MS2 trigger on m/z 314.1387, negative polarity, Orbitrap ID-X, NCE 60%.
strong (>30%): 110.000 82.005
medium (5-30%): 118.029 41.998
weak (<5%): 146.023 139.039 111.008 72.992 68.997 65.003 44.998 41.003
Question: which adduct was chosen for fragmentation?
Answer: [M-H]-
Question: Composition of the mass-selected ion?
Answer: C18H20NO4-
Question: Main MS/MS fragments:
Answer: 146.023 C8H4NO2-, 139.039 C7H7O3-, 118.029 C7H4NO-, 110.000 C5H2O3-, 82.005 C4H2O2-, 41.998 CNO-
Question: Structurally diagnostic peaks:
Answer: 41.998 = cyanate
Question: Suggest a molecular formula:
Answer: C18H21NO4
Question: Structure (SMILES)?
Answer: CCCCc1ccc(NC(=O)c2cc(=O)c(OCC)co2)cc1
Question: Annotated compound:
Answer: N-(4-butylphenyl)-5-ethoxy-4-oxo-4H-pyran-2-carboxamide
